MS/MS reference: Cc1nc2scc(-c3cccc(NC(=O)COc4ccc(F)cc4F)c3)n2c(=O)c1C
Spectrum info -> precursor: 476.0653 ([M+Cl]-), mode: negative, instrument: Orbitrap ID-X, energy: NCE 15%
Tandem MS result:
<peaks>
  <Peak mz="440.0857" intensity="100"/>
  <Peak mz="420.0797" intensity="95"/>
  <Peak mz="392.0855" intensity="36"/>
  <Peak mz="430.0356" intensity="23"/>
  <Peak mz="57.9751" intensity="14"/>
</peaks>
